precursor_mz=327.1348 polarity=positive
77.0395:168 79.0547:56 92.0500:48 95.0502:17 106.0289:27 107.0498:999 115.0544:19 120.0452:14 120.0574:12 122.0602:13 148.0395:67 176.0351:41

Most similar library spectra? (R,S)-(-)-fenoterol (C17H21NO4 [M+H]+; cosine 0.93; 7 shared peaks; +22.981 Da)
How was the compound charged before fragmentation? [M+H]+
Possible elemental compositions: C11H15F5N6 (-1.0 ppm), C18H18N2O4 (+2.7 ppm), C18H21ClF2O (+8.0 ppm); 55 CHNOPSFCl formulas within 10 ppm
Formula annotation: C18H18N2O4
Major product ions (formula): 176.0351 C9H6NO3+; 148.0395 C8H6NO2+; 107.0498 C7H7O+; 92.0500 C6H6N+; 79.0547 C6H7+; 77.0395 C6H5+
Q: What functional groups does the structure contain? amide, lactam, phenol, benzene ring
Canonical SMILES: CC(Cc1ccc(O)cc1)NC(=O)c1ccc2c(c1)OCC(=O)N2
What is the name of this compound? N-[1-(4-hydroxyphenyl)propan-2-yl]-3-oxo-3,4-dihydro-2H-1,4-benzoxazine-7-carboxamide
Instrument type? Bruker timsTOF Pro 2
CE: 60 eV
CCS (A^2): 178.6
